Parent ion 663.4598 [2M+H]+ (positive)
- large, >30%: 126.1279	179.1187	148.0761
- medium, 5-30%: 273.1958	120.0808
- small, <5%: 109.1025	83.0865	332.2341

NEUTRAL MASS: 331.2260
FORMULA: C19H29N3O2
SMILES: CNC(=O)c1ccc(CN(C)C(=O)C(N)CC2CCCCC2)cc1
INSTRUMENT: Bruker timsTOF Pro 2
COLLISION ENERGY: 60 eV
CCS: 261.0
